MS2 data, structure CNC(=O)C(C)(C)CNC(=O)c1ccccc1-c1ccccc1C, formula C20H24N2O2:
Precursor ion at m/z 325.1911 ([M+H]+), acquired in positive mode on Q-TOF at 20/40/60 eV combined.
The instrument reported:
152.0638:71[C12H8+] 166.0744:53 167.0861:21[C13H11+] 195.0810:53[C14H11O+] 266.1545:31[C18H20NO+] 294.1497:100[C19H20NO2+]
